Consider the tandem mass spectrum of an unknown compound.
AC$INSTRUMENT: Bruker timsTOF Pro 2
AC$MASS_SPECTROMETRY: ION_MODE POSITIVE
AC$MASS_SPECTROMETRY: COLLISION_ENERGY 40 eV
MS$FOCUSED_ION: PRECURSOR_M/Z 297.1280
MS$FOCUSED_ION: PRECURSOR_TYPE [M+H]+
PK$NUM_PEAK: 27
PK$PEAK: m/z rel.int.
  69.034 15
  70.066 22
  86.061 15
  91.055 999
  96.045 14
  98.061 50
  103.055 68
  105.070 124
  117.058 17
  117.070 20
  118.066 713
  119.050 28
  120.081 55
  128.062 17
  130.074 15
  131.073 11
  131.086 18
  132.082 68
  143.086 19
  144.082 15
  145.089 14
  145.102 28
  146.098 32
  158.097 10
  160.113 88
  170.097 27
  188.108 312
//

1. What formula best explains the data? C14H20N2O3S
2. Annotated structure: CCS(=O)(=O)NCc1ccc(CN2CCCC2=O)cc1
